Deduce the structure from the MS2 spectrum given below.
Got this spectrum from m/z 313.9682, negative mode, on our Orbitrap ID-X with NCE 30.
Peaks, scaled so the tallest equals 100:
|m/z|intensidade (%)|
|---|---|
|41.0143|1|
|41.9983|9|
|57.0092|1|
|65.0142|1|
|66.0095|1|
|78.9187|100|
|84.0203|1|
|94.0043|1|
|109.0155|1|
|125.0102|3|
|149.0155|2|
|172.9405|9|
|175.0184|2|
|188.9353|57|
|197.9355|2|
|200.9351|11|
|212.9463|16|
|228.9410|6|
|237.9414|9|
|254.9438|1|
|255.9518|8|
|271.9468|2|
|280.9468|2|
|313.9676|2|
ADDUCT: [M-H]-
FORMULA: C9H7BrFN5O2
SMILES: C(=Nc1ccc(F)c(Br)c1)(NO)c1nonc1N
NAME: IDO-IN-1
